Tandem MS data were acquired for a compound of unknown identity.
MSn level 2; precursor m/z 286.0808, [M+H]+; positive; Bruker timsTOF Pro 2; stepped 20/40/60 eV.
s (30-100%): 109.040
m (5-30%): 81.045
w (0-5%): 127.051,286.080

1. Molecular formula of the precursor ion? C12H11F3N3O2+
2. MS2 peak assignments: 109.040 C5H5N2O+
3. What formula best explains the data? C12H10F3N3O2
4. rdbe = 8
5. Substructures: amide, benzene ring, imidazole, trifluoromethyl
6. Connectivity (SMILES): Cc1nc(C(=O)Nc2cccc(OC(F)(F)F)c2)c[nH]1
7. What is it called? 2-methyl-N-[3-(trifluoromethoxy)phenyl]-1H-imidazole-4-carboxamide
